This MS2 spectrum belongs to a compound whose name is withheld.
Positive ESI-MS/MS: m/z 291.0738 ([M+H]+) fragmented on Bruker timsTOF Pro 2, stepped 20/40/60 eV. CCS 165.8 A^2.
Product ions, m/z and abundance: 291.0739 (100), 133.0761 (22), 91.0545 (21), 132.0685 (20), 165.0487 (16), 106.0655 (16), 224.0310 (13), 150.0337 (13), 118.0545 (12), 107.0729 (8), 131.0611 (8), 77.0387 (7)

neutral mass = 290.0660
precursor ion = C13H15N4S2+
fragments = 224.0310 C9H10N3S2+; 107.0729 C7H9N+; 106.0655 C7H8N+; 91.0545 C7H7+; 77.0387 C6H5+
diagnostic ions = 77.0387 = phenyl
formula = C13H14N4S2
smiles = n1nc(Nc2cccc(C)c2)sc1SCCCC#N
